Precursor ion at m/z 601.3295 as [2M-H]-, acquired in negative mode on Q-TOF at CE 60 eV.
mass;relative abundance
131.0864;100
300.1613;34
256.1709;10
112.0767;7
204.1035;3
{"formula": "C18H23NO3", "fragments": "300.1613 C18H22NO3-; 256.1709 C17H22NO-; 204.1035 C12H14NO2-; 131.0864 C10H11-; 112.0767 C6H10NO-", "rdbe": "8", "groups": "carboxylic acid, amide, benzene ring, piperidine", "smiles": "O=C(O)C1CC(c2ccccc2)CN(C(=O)C2CCCC2)C1"}
